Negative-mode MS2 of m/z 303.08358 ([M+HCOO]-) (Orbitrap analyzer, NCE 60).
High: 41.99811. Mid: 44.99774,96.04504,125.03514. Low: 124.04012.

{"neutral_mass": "258.0852", "precursor_ion": "C11H15N2O8-", "fragments": "125.03514 C5H5N2O2-; 124.04012 C6H6NO2-; 41.99811 CNO-", "diagnostic_ions": "41.99811 = cyanate", "formula": "C10H14N2O6", "rdbe": "5", "class": "Nucleosides, nucleotides, and analogues / Pyrimidine nucleosides", "np_class": "Carbohydrates / Nucleosides / Pyrimidine nucleos(t)ides", "groups": "alcohol; pyrimidine", "smiles": "c1(C)cn(C2OC(CO)C(O)C2O)c(=O)[nH]c1=O", "name": "5-Methyluridine", "reported_from": "Ctenodiscus crispatus"}
